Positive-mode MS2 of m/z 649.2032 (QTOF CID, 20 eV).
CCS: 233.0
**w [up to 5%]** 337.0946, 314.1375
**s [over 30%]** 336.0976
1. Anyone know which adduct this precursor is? [2M+Na]+
2. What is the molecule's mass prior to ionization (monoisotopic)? 313.1072
3. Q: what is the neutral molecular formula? C11H18F3N3O2S
